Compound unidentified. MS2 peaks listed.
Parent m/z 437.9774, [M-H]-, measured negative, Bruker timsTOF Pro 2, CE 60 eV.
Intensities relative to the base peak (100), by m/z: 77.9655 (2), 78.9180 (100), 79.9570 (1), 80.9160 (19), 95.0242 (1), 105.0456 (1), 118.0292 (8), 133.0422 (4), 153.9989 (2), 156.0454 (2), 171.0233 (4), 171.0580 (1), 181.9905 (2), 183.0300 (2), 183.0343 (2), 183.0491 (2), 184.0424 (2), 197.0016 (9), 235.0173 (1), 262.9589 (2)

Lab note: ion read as [M-H]-, so M = 437.9774 + 1.0073 = 438.9847 Da.
The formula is C16H14BrN3O5S (+2.1 ppm, RDBE 11).
My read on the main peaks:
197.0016 C7H5N2O3S-, loss of C9H8BrNO2
171.0233 C6H7N2O2S-, loss of C10H6BrNO3
118.0292 C7H4NO-, loss of C9H9BrN2O4S
78.9180 Br-, loss of C16H13N3O5S; bromide
Structural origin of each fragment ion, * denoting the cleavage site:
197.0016 *NS(=O)(=O)c1ccc(NC(*)=O)cc1
171.0233 *Nc1ccc(S(=O)(=O)N*)cc1
118.0292 *C(=O)Nc1ccc(*)cc1
Hence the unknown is O=S(=O)(Nc1onc(C)c1C)c1ccc(NC(=O)c2ccc(Br)o2)cc1, corresponding to C16H14BrN3O5S.
